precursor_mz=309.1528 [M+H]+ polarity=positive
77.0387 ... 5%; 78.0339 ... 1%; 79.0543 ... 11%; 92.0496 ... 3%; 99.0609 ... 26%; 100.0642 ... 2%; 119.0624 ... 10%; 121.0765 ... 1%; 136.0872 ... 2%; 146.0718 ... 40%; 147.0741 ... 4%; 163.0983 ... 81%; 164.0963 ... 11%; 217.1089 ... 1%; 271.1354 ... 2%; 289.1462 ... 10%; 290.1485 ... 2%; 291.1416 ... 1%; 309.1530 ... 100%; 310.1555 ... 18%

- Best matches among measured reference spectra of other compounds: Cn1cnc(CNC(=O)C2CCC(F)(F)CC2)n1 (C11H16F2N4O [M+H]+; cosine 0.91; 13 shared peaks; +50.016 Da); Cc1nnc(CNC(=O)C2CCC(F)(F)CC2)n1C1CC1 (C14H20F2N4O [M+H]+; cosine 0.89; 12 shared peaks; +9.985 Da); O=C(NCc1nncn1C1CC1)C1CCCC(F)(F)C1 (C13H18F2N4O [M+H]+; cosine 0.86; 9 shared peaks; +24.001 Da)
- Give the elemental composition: C15H18F2N4O
- Fragmentation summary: 289.1462 C15H18FN4O+; 163.0983 C8H11N4+; 146.0718 C8H8N3+; 99.0609 C6H8F+; 79.0543 C6H7+; 77.0387 C6H5+
- What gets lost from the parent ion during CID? FH (hydrogen fluoride) to 289.1462
- Any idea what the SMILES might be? Cc1[nH]c2ncnc(NC(=O)C3CCC(F)(F)CC3)c2c1C
- Instrument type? Bruker timsTOF Pro 2
- Energy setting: stepped 20/40/60 eV
- Collision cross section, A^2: 171.5
